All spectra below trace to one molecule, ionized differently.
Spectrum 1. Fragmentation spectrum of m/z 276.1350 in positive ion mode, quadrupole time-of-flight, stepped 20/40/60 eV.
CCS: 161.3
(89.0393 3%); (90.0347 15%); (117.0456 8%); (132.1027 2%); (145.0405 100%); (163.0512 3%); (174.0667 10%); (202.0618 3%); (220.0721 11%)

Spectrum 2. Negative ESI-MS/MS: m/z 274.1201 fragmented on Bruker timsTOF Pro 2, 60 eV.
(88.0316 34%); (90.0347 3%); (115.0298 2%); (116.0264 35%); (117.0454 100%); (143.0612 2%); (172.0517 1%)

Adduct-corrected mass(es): 275.1277 from 276.1350 as [M+H]+; 275.1274 from 274.1201 as [M-H]-.
- MolecularFormula: C14H17N3O3
- Assign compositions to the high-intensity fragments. from the [M+H]+ precursor, 220.0721 C10H10N3O3+, 202.0618 C10H8N3O2+, 174.0667 C9H8N3O+, 145.0405 C8H5N2O+, 117.0456 C7H5N2+
- Please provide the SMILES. [nH]1nc(C(=O)N(CC(=O)O)C(C)CC)c2ccccc12
